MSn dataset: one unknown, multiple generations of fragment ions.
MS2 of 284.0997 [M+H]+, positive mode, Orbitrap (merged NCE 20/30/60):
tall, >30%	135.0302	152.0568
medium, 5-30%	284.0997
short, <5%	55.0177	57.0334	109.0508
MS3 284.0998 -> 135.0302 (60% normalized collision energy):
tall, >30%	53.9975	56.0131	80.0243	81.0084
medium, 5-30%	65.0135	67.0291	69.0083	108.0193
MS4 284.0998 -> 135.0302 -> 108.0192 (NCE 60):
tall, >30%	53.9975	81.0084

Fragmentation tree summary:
C10H14N5O5+ -(C5H11NO4)-> C5H3N4O+ -(CHN)-> C4H2N3O+
Q: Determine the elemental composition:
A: C10H13N5O5
Q: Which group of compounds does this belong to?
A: Purine nucleosides
Q: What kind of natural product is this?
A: Carbohydrates / Nucleosides / Purine nucleos(t)ides
Q: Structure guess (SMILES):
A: c12ncn(C3OC(CO)C(O)C3O)c1nc(=O)[nH]c2N
Q: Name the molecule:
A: isoguanosine
